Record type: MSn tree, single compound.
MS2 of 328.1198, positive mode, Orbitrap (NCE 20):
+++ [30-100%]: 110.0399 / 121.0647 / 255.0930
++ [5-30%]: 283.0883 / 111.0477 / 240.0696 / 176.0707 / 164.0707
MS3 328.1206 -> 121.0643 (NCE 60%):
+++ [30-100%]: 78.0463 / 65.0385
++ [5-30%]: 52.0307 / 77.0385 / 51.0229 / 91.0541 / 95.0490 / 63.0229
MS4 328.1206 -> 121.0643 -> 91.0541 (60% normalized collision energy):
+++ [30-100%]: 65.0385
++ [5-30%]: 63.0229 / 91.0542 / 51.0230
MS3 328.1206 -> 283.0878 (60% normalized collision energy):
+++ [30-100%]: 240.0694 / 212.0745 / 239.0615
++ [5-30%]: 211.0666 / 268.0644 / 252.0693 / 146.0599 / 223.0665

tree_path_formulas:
C16H15FN5O2+ -(C8H6FN5O)-> C8H9O+ -(CH2O)-> C7H7+
Which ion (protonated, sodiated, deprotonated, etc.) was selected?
[M+H]+
Write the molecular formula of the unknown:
C16H14FN5O2
Enter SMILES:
COc1cccc(CNC(=O)c2nnn(-c3ccc(F)cc3)n2)c1
